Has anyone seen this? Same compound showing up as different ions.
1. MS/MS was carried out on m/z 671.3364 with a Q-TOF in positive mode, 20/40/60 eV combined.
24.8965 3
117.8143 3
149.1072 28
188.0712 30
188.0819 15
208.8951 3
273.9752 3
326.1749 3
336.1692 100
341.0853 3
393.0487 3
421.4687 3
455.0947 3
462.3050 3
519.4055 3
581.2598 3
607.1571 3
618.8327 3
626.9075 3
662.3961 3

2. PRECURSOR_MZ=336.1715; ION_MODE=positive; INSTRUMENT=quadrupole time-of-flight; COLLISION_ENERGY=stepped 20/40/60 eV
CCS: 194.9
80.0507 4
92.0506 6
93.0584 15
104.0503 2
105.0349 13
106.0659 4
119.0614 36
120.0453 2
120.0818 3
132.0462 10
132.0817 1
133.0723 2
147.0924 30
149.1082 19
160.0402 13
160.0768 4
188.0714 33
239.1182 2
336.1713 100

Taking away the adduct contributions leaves 335.1646 from 671.3364 as [2M+H]+, 335.1642 from 336.1715 as [M+H]+.
From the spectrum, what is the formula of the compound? C20H21N3O2
Fragment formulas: from the [2M+H]+ precursor, 336.1692 C20H22N3O2+, 188.0712 C11H10NO2+, 149.1072 C9H13N2+
Inferred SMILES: CCOc1ccc2cc(C(=O)N(Cc3ccncc3)C3CC3)[nH]c2c1
Proper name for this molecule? N-cyclopropyl-6-ethoxy-N-[(pyridin-4-yl)methyl]-1H-indole-2-carboxamide
